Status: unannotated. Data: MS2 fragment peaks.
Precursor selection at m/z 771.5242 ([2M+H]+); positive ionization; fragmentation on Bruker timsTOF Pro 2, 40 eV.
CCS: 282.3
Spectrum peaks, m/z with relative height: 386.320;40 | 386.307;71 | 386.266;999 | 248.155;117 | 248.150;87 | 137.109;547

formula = C20H31N7O
groups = amide; primary amine; pyrrolidine; pyrazole; pyrimidine
smiles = Cc1nc(C(=O)N(C)Cc2cn(C)nc2C(C)C)nc(N2CCC(N)C2)c1C
